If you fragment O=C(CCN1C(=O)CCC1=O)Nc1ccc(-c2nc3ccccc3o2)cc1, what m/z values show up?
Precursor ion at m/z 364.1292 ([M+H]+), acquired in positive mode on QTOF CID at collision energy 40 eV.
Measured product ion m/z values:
s (above 30% of base peak): 211.088. m (5-30%): 112.040 / 126.056 / 154.051 / 212.079 / 247.088 / 265.099. w (below 5%): 84.045 / 100.040 / 213.074.
CCS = 191.5
